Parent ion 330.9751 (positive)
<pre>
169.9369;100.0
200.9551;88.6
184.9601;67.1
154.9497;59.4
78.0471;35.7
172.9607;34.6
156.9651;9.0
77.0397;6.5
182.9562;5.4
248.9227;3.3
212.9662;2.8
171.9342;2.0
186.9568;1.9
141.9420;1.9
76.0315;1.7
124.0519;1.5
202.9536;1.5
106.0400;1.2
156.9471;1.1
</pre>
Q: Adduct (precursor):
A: [M+H]+
Q: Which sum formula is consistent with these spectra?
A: C11H11BrN2O3S
Q: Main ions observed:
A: 184.9601 C7H6BrO+, 169.9369 C6H3BrO+, 154.9497 C6H4Br+
Q: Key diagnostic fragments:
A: 77.0397 = phenyl
Q: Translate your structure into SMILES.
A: COc1cc(Br)ccc1S(=O)(=O)n1ccc(C)n1
Q: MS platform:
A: Bruker timsTOF Pro 2
Q: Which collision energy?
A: 40 eV
Q: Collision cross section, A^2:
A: 157.0
